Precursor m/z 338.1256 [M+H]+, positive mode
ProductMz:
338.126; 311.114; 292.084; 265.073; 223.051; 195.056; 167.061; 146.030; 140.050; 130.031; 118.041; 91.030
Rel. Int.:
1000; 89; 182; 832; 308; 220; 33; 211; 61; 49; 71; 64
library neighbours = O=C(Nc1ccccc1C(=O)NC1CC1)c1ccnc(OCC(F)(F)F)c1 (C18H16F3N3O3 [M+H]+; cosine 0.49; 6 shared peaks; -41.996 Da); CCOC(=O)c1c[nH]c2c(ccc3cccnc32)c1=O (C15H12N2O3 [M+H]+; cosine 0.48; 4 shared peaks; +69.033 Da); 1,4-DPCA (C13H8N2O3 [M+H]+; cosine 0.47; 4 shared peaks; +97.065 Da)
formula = C17H15N5O3
fragments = 292.084 C15H10N5O2+; 223.051 C13H7N2O2+; 195.056 C12H7N2O+
smiles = CCOC(=O)c1ccccc1NC(=O)c1ccnc(-n2cncn2)c1
instrument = Bruker timsTOF Pro 2
collision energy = stepped 20/40/60 eV
ccs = 190.4
